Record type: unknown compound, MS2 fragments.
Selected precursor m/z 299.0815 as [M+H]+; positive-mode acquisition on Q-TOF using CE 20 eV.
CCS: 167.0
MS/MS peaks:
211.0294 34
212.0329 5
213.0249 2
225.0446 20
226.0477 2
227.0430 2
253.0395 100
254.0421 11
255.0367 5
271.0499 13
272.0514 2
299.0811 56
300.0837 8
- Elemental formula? C11H14N4O4S
- 2D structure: CCOC(=O)CSc1nc2c([nH]1)c(=O)n(C)c(=O)n2C
